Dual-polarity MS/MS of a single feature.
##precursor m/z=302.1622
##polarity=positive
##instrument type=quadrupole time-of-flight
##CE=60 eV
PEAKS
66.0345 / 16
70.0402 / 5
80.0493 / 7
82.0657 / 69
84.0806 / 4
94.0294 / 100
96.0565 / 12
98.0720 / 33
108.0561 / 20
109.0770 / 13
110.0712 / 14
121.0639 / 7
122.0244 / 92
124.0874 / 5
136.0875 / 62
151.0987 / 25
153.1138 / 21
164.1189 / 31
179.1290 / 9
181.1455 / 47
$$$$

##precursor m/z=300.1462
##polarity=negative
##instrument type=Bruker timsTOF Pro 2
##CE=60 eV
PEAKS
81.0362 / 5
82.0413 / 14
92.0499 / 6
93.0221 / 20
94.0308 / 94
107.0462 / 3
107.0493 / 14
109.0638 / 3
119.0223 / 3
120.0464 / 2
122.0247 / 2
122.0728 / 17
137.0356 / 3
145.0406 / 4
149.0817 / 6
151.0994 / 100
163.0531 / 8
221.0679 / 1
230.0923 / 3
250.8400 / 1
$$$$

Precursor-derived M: 301.1549 from 302.1622 as [M+H]+, 301.1535 from 300.1462 as [M-H]-.
Question: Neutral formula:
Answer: C15H19N5O2
Question: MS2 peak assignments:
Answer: from the [M+H]+ precursor, 181.1455 C9H17N4+; 136.0875 C7H10N3+; 122.0244 C6H4NO2+; 94.0294 C5H4NO+; 82.0657 C5H8N+
Question: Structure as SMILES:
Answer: CCn1cnnc1C1CCN(C(=O)c2cccnc2O)CC1
